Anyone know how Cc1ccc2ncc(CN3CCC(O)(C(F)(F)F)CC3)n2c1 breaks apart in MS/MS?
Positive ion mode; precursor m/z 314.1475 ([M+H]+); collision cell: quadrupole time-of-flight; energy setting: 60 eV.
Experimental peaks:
[
65.0388,2% C5H5+
77.0199,2% C3H3F2+
92.0497,23% C6H6N+
103.0356,5% C5H5F2+
115.0357,3% C6H5F2+
118.0527,3% C7H6N2+
132.0626,19% C6H8F2N+
133.0765,100% C8H9N2+
145.0763,5% C9H9N2+
146.0831,4% C9H10N2+
152.0684,9% C6H9F3N+
164.0685,5% C7H9F3N+
182.0792,34% C7H11F3NO+
]
Ion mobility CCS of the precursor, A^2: 169.3
